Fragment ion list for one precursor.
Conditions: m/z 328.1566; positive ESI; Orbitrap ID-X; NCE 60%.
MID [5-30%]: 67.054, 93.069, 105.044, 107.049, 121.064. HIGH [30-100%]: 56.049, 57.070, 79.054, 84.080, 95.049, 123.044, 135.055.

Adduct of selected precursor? [M+H]+
Neutral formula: C16H25NO4S
SMILES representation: C1(CNS(=O)(=O)c2ccc(OCCCC)c(C)c2)CCCO1
State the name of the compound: [(4-butoxy-3-methylphenyl)sulfonyl](oxolan-2-ylmethyl)amine
